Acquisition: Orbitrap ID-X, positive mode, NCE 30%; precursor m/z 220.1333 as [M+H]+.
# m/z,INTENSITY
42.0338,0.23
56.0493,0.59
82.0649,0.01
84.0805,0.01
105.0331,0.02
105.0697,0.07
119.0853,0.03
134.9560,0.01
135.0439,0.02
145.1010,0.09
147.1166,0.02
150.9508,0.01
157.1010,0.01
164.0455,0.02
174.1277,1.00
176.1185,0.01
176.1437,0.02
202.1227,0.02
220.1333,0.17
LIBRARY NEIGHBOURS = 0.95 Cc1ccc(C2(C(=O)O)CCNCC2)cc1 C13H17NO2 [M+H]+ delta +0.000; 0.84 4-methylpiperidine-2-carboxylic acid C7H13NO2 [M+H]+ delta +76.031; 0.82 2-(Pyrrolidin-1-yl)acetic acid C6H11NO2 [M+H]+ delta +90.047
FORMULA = C13H17NO2
FRAGMENTS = 174.1277 C12H16N+; 56.0493 C3H6N+; 42.0338 C2H4N+
NEUTRAL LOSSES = CH2O2 (formic acid (or H2O + CO)) to 174.1277
SMILES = Cc1cccc(C2(C(=O)O)CCNCC2)c1
